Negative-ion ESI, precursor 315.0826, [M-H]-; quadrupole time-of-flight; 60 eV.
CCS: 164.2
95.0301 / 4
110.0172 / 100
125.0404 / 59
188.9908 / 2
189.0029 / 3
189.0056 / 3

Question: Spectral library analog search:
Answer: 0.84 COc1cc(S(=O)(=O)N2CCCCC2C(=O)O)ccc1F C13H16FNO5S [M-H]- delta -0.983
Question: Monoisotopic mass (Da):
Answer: 316.0893
Question: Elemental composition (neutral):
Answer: C13H17FN2O4S
Question: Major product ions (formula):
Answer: 125.0404 C7H6FO-, 110.0172 C6H3FO-, 95.0301 C6H4F-
Question: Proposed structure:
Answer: COc1cc(S(=O)(=O)N2CC(C)C(C(N)=O)C2)ccc1F
